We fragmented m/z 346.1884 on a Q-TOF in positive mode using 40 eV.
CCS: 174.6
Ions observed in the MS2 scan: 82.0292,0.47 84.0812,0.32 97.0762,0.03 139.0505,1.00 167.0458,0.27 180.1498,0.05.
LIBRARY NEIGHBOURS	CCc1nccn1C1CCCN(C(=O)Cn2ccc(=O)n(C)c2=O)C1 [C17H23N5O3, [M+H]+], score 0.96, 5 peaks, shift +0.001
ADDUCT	[M+H]+
NEUTRAL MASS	345.1801
FORMULA	C17H23N5O3
DIAGNOSTIC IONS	84.0812 = tetrahydropyridinium (piperidine type)
SMILES	Cc1cc(C)n(C2CCCN(C(=O)Cn3ccc(=O)n(C)c3=O)C2)n1
